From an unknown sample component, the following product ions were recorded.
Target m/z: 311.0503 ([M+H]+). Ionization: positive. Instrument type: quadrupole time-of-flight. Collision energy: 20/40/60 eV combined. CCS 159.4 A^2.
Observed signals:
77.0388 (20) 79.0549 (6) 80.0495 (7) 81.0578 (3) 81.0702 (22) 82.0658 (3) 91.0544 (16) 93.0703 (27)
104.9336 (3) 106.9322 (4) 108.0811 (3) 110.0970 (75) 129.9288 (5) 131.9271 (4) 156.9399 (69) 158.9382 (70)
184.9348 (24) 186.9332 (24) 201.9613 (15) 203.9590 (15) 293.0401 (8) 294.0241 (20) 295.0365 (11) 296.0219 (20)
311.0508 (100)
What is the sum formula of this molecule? C12H15BrN4O
Annotated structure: NC12CCCC1CN(C(=O)c1ncc(Br)cn1)C2
